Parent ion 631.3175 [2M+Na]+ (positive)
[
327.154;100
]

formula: C14H20N6O2
instrument: Bruker timsTOF Pro 2
collision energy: 20 eV
ccs: 245.6
